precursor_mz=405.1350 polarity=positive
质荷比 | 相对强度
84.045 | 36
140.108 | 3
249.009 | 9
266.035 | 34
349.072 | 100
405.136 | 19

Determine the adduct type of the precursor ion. [M+H]+
Formula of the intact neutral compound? C17H20N6O4S
What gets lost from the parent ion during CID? C4H8 (butene) to 349.072
SMILES: CC(C)(C)N1CC(NC(=O)c2ccc3c(c2)S(=O)(=O)Nc2ncnn2-3)CC1=O
Instrument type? Bruker timsTOF Pro 2
Energy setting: 20 eV
CCS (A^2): 204.3
